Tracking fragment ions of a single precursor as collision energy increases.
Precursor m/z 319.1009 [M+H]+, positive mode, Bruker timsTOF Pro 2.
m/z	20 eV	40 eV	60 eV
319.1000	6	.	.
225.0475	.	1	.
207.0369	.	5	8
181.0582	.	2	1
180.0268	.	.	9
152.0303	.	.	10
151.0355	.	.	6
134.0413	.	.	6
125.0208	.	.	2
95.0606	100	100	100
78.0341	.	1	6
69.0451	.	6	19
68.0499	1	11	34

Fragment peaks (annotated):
95.0606 C5H7N2+, 69.0451 C3H5N2+
Which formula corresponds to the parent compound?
C15H12F2N4O2
Assigned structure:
O=C(OCCc1cn[nH]c1)c1c[nH]nc1-c1c(F)cccc1F
